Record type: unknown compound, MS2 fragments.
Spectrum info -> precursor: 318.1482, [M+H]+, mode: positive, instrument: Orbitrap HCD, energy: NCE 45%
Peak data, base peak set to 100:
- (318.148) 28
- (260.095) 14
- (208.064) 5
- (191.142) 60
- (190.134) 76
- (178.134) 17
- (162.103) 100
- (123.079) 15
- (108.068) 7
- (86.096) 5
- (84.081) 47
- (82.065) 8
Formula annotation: C16H20ClN5. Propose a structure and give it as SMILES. Cc1cc(CNc2ccc(Cl)cn2)nc(N2CCCCC2)n1.
